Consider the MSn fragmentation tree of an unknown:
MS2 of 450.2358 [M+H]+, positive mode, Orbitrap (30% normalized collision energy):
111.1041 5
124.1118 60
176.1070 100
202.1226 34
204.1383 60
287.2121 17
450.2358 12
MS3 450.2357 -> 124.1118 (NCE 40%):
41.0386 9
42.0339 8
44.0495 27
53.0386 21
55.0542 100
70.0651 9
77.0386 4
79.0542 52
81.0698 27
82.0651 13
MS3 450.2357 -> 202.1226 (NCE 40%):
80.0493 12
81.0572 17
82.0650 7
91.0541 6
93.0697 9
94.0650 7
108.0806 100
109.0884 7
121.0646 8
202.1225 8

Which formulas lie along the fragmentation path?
C24H31F3N3O2+ -(C16H17F3N2O2)-> C8H14N+
C24H31F3N3O2+ -(C11H15F3N2O)-> C13H16NO+
1. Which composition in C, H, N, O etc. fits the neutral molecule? C24H30F3N3O2
2. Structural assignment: FC(F)(F)c1ccc(OC2CCN(C3CCN(CCOc4ccccc4)CC3)CC2)nc1
